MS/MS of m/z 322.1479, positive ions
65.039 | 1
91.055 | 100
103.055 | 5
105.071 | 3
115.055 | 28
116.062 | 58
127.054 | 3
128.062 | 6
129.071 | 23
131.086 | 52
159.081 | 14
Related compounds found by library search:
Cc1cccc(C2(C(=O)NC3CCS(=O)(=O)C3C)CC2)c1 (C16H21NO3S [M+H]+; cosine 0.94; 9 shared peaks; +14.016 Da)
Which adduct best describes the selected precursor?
[M+H]+
Determine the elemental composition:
C17H23NO3S
Number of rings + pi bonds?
7
Library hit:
N-cyclopropyl-N-(2-methanesulfonylethyl)-7-methyl-2,3-dihydro-1H-indene-4-carboxamide
Write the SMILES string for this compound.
Cc1ccc(C(=O)N(CCS(C)(=O)=O)C2CC2)c2c1CCC2
Which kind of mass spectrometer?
Bruker timsTOF Pro 2
Energy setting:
60 eV
CCS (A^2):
171.8
